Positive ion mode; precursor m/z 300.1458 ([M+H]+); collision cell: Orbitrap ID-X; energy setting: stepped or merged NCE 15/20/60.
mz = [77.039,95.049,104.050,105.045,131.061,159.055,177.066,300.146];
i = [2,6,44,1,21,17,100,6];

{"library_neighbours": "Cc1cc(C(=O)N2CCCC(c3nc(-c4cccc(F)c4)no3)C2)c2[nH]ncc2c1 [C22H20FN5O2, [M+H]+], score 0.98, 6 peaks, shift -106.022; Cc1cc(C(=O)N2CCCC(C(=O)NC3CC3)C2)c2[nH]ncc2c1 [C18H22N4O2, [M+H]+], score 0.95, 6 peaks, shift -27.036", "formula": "C15H17N5O2", "fragments": "159.055 C9H7N2O+; 131.061 C8H7N2+", "groups": "amide, benzene ring, pyrazole", "smiles": "CCc1noc(CN(C)C(=O)c2cc(C)cc3cn[nH]c23)n1"}
